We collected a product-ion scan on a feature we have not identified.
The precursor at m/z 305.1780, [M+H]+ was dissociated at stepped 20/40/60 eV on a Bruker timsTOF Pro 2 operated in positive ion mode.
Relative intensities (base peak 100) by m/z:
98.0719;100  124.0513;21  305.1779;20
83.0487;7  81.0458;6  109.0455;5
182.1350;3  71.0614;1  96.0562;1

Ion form [M+H]+; neutral M computed as 305.1780 - 1.0073 = 304.1707.
Mass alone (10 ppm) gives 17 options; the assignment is C16H21FN4O, error +2.6 ppm, RDBE 8.
Here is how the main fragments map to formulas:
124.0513 C5H6N3O+, loss of C11H16FN
109.0455 C7H6F+, loss of C9H16N4O; fluorobenzyl
98.0719 C4H8N3+, loss of C12H14FNO
83.0487 C5H7O+, loss of C11H15FN4
Pieces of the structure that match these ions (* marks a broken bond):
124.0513 *C(=O)Nc1ccnn1C
109.0455 *Cc1ccc(F)cc1
98.0719 *Nc1ccnn1C
Thus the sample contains 1-[1-(4-fluorophenyl)-3-methylbutan-2-yl]-3-(1-methyl-1H-pyrazol-5-yl)urea (C16H21FN4O), drawn as CC(C)C(Cc1ccc(F)cc1)NC(=O)Nc1ccnn1C.
